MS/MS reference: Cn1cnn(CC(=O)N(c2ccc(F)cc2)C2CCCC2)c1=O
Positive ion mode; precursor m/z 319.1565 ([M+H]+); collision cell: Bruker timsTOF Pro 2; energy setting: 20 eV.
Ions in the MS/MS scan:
112.0515  100
251.0944  93
319.1572  61
140.0465  50
233.0840  19
CCS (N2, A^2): 173.2
